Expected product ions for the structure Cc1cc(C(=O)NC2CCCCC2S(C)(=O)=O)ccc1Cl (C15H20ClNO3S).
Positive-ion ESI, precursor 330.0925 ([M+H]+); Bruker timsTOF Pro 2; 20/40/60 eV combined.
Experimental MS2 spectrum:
Abundant (>30%): [125.016 [C7H6Cl+],153.011 [C8H6ClO+]]
Less abundant (5-30%): [89.039 [C7H5+],330.093 [C15H21ClNO3S+]]
Low abundance (<5%): [99.000]
CCS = 174.8
